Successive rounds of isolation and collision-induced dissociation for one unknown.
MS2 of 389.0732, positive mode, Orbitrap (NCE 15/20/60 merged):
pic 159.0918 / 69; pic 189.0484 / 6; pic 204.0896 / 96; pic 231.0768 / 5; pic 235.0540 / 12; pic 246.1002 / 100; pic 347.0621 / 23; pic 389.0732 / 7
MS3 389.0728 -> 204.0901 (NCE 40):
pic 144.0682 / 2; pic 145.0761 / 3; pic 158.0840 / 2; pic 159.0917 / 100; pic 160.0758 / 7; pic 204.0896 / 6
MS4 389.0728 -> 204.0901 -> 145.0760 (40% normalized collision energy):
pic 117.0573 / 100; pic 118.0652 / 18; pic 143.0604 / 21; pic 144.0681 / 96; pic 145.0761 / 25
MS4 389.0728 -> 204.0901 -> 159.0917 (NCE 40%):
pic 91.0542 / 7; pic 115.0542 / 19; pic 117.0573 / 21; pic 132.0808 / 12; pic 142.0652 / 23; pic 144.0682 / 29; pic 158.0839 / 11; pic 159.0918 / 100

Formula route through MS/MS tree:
C19H18ClN2O3S+ -(C8H6ClOS)-> C11H12N2O2+ -(CHO2)-> C10H11N2+
Question: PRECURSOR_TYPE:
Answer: [M+H]+
Question: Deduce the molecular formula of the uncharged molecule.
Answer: C19H17ClN2O3S
Question: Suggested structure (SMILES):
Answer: CC(=O)Nc1cccc2c1c(Sc1ccc(Cl)cc1)c(C)n2CC(=O)O
